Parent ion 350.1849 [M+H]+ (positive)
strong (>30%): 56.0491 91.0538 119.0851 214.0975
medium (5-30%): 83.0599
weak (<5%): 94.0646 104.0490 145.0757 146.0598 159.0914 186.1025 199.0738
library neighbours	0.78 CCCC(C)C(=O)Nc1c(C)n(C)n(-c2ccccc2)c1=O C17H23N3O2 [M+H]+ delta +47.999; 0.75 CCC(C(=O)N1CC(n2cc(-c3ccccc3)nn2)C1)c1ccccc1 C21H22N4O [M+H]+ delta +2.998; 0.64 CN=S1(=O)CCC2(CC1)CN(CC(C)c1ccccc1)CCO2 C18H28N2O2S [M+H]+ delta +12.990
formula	C21H23N3O2
precursor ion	C21H24N3O2+
fragments	214.0975 C12H12N3O+, 119.0851 C9H11+, 56.0491 C3H6N+
smiles	Cc1c(NC(=O)C(C)(C)c2ccccc2)c(=O)n(-c2ccccc2)n1C
instrument	Orbitrap ID-X
collision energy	NCE 60
